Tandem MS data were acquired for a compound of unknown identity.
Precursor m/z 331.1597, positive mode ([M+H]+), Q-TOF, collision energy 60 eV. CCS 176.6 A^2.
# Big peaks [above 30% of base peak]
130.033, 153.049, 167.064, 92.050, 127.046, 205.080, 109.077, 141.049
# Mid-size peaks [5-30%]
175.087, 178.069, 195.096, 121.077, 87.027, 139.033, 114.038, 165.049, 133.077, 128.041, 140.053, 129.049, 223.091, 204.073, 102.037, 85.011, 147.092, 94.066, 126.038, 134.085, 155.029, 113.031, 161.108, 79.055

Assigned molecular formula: C17H22N4OS. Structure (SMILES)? Cc1cccnc1NC(=O)C1CCCN(c2nc(C)c(C)s2)C1. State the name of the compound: 1-(4,5-dimethyl-1,3-thiazol-2-yl)-N-(3-methylpyridin-2-yl)piperidine-3-carboxamide.
